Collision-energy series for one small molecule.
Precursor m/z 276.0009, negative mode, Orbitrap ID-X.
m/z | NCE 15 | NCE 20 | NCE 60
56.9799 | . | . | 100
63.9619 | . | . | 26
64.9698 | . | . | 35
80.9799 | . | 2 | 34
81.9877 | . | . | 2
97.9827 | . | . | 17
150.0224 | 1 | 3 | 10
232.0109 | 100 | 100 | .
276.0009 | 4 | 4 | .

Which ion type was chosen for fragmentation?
[M-H]-
Give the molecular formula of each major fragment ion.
232.0109 C8H10NO3S2-, 97.9827 C4H2OS-, 80.9799 C4HS-, 64.9698 HO2S-, 63.9619 O2S-
State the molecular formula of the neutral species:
C9H11NO5S2
Best-matching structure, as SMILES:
O1CCN(S(=O)(=O)c2ccc(C(=O)O)s2)CC1
